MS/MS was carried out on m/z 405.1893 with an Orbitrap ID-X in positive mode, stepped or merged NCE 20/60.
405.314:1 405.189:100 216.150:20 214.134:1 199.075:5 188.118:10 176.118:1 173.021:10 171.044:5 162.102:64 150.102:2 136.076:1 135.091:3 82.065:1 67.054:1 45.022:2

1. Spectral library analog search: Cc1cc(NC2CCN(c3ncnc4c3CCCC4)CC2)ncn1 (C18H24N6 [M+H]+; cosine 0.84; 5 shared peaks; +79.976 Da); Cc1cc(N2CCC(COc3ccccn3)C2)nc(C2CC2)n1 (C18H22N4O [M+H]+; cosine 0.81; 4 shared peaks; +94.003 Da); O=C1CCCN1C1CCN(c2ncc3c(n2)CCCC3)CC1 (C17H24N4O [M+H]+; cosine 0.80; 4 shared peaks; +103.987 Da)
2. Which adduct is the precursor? [M+H]+
3. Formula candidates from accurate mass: C21H23F3N4O (-0.9 ppm), C14H32N2O9S (-2.0 ppm), C26H28O2S (+2.5 ppm), C18H29F5O2S (+2.9 ppm); 56 CHNOPSFCl formulas within 5 ppm
4. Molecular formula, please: C21H23F3N4O
5. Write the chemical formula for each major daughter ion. 216.150 C13H18N3+, 188.118 C11H14N3+, 173.021 C8H4F3O+, 162.102 C9H12N3+, 135.091 C8H11N2+
6. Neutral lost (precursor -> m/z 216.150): C8H6F3NO
7. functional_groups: amide, benzene ring, piperidine, trifluoromethyl
8. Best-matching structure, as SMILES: O=C(NC1CCN(c2cc3c(nn2)CCCC3)CC1)c1cccc(C(F)(F)F)c1
